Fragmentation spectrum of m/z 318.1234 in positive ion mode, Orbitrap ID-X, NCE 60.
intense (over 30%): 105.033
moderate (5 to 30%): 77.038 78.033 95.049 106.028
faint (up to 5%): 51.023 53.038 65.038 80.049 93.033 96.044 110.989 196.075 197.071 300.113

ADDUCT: [M+H]+
FORMULA: C19H15N3O2
GROUPS: amide; benzene ring; pyridine
SMILES: O=C(Nc1ccc(NC(=O)c2cccnc2)cc1)c1ccccc1
NAME: N-[4-(benzoylamino)phenyl]nicotinamide
